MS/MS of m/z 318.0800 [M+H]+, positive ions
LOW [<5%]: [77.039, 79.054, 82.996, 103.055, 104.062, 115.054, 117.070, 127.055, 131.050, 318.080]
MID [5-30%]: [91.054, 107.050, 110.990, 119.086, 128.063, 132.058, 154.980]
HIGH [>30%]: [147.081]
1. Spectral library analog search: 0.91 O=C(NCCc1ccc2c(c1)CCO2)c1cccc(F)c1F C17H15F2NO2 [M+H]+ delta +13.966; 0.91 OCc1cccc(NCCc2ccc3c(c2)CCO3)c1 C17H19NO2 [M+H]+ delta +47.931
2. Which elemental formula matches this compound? C16H15NO4S
3. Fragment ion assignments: 154.980 C6H3O3S+, 147.081 C10H11O+, 128.063 C10H8+, 107.050 C7H7O+, 91.054 C7H7+
4. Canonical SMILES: O=C(O)c1ccc(C(=O)NCCc2ccc3c(c2)CCO3)s1
5. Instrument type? Bruker timsTOF Pro 2
6. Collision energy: stepped 20/40/60 eV
7. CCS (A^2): 172.8
